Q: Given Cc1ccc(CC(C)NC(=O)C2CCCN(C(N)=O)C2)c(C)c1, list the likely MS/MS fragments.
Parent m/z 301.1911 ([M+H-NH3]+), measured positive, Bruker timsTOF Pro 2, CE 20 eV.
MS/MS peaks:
picco 84.0813 int. 21.8 "C5H10N+" | picco 112.0764 int. 14.2 "C6H10NO+" | picco 119.0863 int. 40.7 "C9H11+" | picco 147.1170 int. 100.0 "C11H15+" | picco 155.0815 int. 8.1 "C7H11N2O2+" | picco 155.0844 int. 4.5 | picco 195.1096 int. 3.0 | picco 301.1903 int. 19.2 "C18H25N2O2+".
